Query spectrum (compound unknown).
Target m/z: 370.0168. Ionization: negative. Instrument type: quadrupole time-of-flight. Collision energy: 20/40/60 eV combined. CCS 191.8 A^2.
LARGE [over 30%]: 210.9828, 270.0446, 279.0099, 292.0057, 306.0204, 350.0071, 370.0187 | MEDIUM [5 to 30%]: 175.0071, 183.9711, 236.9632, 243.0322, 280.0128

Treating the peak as [M-H]- leaves a neutral of 370.0168 + 1.0073 = 371.0241 Da.
Formula: C15H12Cl2FN3O3, +0.3 ppm, RDBE 10 (one of 163 candidates at 10 ppm).
Annotated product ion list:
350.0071 C15H10Cl2N3O3-, loss of hydrogen fluoride (FH)
306.0204 C14H10Cl2N3O-, loss of CHFO2
279.0099 C13H9Cl2N2O-, loss of C2H2FNO2
243.0322 C13H8ClN2O-, loss of C2H3ClFNO2
236.9632 C10H3Cl2N2O-, loss of C5H8FNO2
210.9828 C9H5Cl2N2-, loss of C6H6FNO3
175.0071 C9H4ClN2-, loss of C6H7ClFNO3
Conclusion: 2-{1-[1-(2,4-dichlorophenyl)-1H-pyrazole-4-carbonyl]azetidin-3-yl}-2-fluoroacetic acid, C15H12Cl2FN3O3, O=C(O)C(F)C1CN(C(=O)c2cnn(-c3ccc(Cl)cc3Cl)c2)C1.
Can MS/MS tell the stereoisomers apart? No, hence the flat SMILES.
